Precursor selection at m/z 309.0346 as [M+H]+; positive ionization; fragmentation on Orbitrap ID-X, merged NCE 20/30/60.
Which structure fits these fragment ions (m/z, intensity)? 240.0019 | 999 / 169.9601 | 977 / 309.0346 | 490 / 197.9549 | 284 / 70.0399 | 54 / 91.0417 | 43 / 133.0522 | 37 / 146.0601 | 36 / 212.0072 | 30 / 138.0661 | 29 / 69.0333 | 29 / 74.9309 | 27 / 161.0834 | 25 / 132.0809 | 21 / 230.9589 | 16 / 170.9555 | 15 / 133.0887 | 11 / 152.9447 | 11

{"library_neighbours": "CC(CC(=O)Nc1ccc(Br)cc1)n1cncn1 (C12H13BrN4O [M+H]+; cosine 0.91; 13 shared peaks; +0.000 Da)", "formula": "C12H13BrN4O", "fragments": "240.0019 C10H11BrNO+; 212.0072 C9H11BrN+; 197.9549 C7H5BrNO+; 169.9601 C6H5BrN+; 146.0601 C9H8NO+; 91.0417 C6H5N+; 70.0399 C2H4N3+", "groups": "amide; benzene ring; aryl bromide", "smiles": "CC(Cn1cncn1)C(=O)Nc1ccc(Br)cc1"}
